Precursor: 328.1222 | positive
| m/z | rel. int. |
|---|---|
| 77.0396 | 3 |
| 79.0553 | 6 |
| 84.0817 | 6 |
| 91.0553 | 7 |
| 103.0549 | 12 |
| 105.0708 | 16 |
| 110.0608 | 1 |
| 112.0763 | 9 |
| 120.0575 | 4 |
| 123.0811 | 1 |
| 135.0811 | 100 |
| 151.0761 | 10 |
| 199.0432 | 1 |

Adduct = [M+H]+
Neutral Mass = 327.1140
Candidate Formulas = C16H17N5OS (-1.4 ppm), C15H21NO5S (+2.7 ppm), C13H15F6N3 (-6.4 ppm); 46 CHNOPSFCl formulas within 10 ppm
Formula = C15H21NO5S
Fragments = 135.0811 C9H11O+; 120.0575 C8H8O+; 112.0763 C6H10NO+; 105.0708 C8H9+; 103.0549 C8H7+; 91.0553 C7H7+; 84.0817 C5H10N+; 77.0396 C6H5+
Diagnostic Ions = 77.0396 = phenyl
Groups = carboxylic acid, methoxy, sulfonamide, benzene ring
Smiles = O(C)c1cc(C)c(S(=O)(=O)N(C)C2CC(C(=O)O)C2)c(C)c1
Instrument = Bruker timsTOF Pro 2
Collision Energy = 40 eV
Ccs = 167.9
